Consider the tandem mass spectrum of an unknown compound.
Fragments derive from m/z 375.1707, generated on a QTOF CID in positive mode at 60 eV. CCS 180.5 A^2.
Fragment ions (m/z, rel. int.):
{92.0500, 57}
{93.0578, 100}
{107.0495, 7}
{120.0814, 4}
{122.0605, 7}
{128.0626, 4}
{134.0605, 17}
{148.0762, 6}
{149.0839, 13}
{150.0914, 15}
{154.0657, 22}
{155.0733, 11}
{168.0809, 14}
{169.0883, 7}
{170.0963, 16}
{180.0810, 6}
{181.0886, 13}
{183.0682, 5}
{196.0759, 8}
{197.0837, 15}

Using [M+H]+, the arithmetic 375.1707 - 1.0073 gives 374.1634 Da for M.
At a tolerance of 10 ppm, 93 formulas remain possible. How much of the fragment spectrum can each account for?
C16H22N8OS -0.8 ppm, 94%
C23H22N2O3 +1.0 ppm, 94%
C20H23FN2O4 -2.0 ppm, 95%
C13H20F2N8O3 +2.1 ppm, 94%
Result: C23H22N2O3 (+1.0 ppm, RDBE 14). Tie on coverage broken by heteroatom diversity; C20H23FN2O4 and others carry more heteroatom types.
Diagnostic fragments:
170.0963 C12H12N+, loss of C11H11NO3
154.0657 C11H8N+, loss of C12H15NO3
134.0605 C8H8NO+, loss of C15H15NO2
93.0578 C6H7N+, loss of C17H16NO3
92.0500 C6H6N+, loss of C17H17NO3
Observed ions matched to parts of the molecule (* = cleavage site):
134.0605 *c1ccc2c(c1)OCCN2*
93.0578 *Cc1cccnc1
92.0500 *Cc1cccnc1
Assigned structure Cc1ccc2c(c1)OCCN2C(=O)Cc1cccc(OCc2cccnc2)c1; molecular formula C23H22N2O3.
